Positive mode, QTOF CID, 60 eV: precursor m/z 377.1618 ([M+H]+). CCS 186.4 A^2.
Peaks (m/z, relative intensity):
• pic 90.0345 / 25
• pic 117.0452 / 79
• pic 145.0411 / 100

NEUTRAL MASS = 376.1535
FORMULA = C21H20N4O3
FRAGMENTS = 145.0411 C8H5N2O+; 117.0452 C7H5N2+; 90.0345 C6H4N+
SMILES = O=C1COCC(CC2CN(C(=O)c3ccc4[nH]ncc4c3)c3ccccc32)N1
